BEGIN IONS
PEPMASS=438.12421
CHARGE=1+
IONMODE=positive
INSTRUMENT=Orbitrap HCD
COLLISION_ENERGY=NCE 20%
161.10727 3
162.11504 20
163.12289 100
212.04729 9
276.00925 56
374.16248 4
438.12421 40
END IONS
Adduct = [M+H]+
Neutral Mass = 437.1176
Candidate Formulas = C16H14F3N9O3 (-0.5 ppm), C20H24ClN3O4S (-1.5 ppm), C27H20NO3P (-2.6 ppm), C13H21ClF5N7S (-4.2 ppm); 117 CHNOPSFCl formulas within 5 ppm
Formula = C20H24ClN3O4S
Fragments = 276.00925 C10H11ClNO4S+; 212.04729 C10H11ClNO2+; 163.12289 C10H15N2+; 162.11504 C10H14N2+
Rdbe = 10
Smiles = O=C(COc1ccc(Cl)cc1)NCCS(=O)(=O)N1CCN(c2ccccc2)CC1
